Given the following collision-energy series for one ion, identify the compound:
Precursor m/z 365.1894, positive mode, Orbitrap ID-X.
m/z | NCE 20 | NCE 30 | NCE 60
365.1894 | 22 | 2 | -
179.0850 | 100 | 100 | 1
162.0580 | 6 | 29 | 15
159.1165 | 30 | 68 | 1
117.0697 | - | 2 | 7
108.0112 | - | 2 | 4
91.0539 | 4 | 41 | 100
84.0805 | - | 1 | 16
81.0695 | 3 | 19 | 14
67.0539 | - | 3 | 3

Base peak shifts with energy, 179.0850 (C6H15N2O2S+) first, then 91.0539 (C7H7+) at the top of the ramp.
adduct: [M+H]+
fragments: 179.0850 C6H15N2O2S+; 162.0580 C6H12NO2S+; 159.1165 C12H15+; 91.0539 C7H7+; 84.0805 C5H10N+; 81.0695 C6H9+
formula: C19H28N2O3S
smiles: CS(=O)(=O)N1CCCC1CNC(=O)C1CCC(c2ccccc2)CC1
